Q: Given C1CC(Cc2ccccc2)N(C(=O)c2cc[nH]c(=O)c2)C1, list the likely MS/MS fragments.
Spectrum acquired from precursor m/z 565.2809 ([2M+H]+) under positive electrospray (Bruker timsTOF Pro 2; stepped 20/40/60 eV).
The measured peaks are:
strong (>30%): 283.1445 [C17H19N2O2+]
medium (5-30%): 122.0239 [C6H4NO2+]
weak (<5%): 191.0820 [C10H11N2O2+] 151.0513 [C7H7N2O2+] 146.1037 145.1018 [C11H13+]
Collision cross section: 290.6
